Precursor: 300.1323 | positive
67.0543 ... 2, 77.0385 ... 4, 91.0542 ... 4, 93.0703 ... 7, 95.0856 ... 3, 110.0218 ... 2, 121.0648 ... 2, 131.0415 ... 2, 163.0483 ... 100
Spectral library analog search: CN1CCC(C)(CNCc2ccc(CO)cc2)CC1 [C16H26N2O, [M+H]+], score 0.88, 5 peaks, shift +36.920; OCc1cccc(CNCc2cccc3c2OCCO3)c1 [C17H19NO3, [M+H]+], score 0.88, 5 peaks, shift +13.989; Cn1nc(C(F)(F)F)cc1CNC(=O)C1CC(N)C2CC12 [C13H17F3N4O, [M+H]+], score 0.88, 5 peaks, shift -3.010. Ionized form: [M+H-NH3]+. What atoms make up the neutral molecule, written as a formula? C14H19F3N4O. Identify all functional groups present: amide; primary amine; pyrazole; trifluoromethyl. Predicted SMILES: Cn1nc(C(F)(F)F)cc1CNC(=O)C1CC2CC(N)C2C1. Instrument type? Bruker timsTOF Pro 2. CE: 40 eV. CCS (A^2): 167.9.
